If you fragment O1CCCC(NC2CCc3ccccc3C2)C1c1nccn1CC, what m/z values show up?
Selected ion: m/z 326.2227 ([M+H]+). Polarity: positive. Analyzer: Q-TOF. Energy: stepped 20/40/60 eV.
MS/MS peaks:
<peaks>
81.0451;12
82.0528;10
91.0549;21
97.0768;3
109.0768;36
111.0918;5
115.0551;3
116.0627;5
123.0559;3
123.0926;4
129.0706;5
131.0864;35
137.0716;4
149.1078;4
151.0875;11
151.1238;3
179.1187;63
196.1448;4
230.1538;3
326.2233;100
</peaks>
